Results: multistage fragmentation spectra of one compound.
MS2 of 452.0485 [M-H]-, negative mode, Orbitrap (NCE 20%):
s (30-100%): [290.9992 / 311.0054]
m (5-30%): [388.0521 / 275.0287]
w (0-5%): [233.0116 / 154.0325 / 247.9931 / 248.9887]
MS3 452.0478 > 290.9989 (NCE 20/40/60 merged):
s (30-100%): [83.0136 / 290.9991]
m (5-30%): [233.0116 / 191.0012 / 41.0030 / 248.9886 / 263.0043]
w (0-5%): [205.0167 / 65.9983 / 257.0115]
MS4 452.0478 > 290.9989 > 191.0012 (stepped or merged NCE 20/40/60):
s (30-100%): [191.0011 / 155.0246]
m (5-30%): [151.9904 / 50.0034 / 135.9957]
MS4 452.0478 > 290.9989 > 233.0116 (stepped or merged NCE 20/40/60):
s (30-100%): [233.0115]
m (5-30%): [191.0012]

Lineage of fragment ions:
C19H16ClFN3O5S- -(C6H11NO2S)-> C13H5ClFN2O3-
1. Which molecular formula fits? C19H17ClFN3O5S
2. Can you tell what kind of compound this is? Carboxylic acids and derivatives / Amino acids, peptides, and analogues
3. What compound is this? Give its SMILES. c1ccc(Cl)c(-c2noc(C)c2C(=O)NC2C(=O)N3C2SC(C)(C)C3C(=O)O)c1F
4. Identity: Flucloxacillin
